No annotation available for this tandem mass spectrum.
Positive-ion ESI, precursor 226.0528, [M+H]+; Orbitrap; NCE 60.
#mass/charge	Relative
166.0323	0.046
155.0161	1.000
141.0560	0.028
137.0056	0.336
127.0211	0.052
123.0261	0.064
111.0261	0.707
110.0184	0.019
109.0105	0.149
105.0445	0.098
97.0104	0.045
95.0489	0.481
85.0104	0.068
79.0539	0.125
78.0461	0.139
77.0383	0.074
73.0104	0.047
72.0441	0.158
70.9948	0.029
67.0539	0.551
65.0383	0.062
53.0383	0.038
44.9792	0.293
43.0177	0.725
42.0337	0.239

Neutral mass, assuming [M+H]+: 226.0528 - 1.0073 = 225.0455 Da.
Accurate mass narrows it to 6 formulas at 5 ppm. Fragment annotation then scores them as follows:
C5H12ClN5OS +1.8 ppm, 65%
C10H11NO3S -2.0 ppm, 98%
C7H9F2NO5 +2.9 ppm, 46%
C8H5F2N5O -3.1 ppm, 56%
C5H12ClN5OS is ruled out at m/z 111.0261, a fragment that C10H11NO3S explains as C6H7S+.
Fragment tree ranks C10H11NO3S first (-2.0 ppm, RDBE 6).
Top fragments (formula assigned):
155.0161 C7H7O2S+, loss of C3H5NO
137.0056 C7H5OS+, loss of C3H7NO2
111.0261 C6H7S+, loss of C4H5NO3
43.0177 C2H3O+, loss of C8H9NO2S
42.0337 C2H4N+, loss of C8H8O3S
Taken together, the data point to 5-acetyl-4H,5H,6H,7H-thieno[3,2-c]pyridine-2-carboxylic acid (C10H11NO3S; CC(=O)N1CCc2sc(C(=O)O)cc2C1).
